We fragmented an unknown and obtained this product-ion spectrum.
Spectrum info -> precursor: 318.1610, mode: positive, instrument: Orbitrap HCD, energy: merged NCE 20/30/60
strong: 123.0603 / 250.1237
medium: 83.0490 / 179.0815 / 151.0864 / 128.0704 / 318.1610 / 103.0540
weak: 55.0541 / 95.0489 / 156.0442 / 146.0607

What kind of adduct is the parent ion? [M+H]+
Which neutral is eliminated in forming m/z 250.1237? C3H4N2
Proposed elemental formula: C17H20FN3O2
What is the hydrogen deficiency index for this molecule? 9
Tentative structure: Cc1ccc(CNC(=O)C2OCCC2Cn2cccn2)cc1F
